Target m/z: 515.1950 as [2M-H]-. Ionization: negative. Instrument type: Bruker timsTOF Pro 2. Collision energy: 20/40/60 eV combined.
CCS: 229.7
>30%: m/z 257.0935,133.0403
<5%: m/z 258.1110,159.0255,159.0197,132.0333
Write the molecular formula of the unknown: C14H14N2O3
Anyone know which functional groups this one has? amide; phenol; nitrile; benzene ring
Identify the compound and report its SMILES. N#Cc1ccc(O)c(NC(=O)C2CC3CCC2O3)c1
